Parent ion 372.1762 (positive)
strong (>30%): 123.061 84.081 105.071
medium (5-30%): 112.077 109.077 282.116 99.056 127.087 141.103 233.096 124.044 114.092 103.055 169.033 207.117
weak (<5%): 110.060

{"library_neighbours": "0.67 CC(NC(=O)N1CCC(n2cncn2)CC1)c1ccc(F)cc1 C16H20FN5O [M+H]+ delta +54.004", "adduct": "[M+H]+", "formula": "C17H26FN3O3S", "precursor_ion": "C17H27FN3O3S+", "fragments": "123.061 C8H8F+; 112.077 C6H10NO+; 84.081 C5H10N+", "diagnostic_ions": "84.081 = tetrahydropyridinium (piperidine type)", "smiles": "CCCS(=O)(=O)NC1CCN(C(=O)NCc2ccc(C)c(F)c2)CC1", "name": "N-[(3-fluoro-4-methylphenyl)methyl]-4-(propane-1-sulfonamido)piperidine-1-carboxamide", "instrument": "Bruker timsTOF Pro 2", "collision_energy": "40 eV", "ccs": "183.9"}
